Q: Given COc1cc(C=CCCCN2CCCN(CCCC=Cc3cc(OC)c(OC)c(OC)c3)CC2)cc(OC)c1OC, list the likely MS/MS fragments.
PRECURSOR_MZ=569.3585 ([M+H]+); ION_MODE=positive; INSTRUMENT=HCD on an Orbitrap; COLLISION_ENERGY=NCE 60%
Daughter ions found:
+++, > 30 % | 176.0834 [C11H12O2+], 181.0862 [C10H13O3+]
++, 5–30 % | 72.0807 [C4H10N+], 161.0598 [C10H9O2+], 84.0808 [C5H10N+], 207.1019 [C12H15O3+], 58.0651 [C3H8N+], 192.0784 [C11H12O3+]
